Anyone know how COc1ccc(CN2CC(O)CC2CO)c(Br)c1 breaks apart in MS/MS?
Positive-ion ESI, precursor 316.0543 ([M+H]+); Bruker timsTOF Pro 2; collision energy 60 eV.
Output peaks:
Peak	MZ	I(rel) (%)	label
1	198.976	100	C8H8BrO+
2	91.055	88	C7H7+
3	120.057	51	C8H8O+
4	105.034	27	C7H5O+
5	90.047	19	C7H6+
6	77.039	17	C6H5+
7	89.039	15	C7H5+
8	168.965	7	C7H6Br+
9	119.050	7	C8H7O+
10	155.957	4	C6H5Br+
11	183.952	3	C7H5BrO+
Collision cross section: 159.8
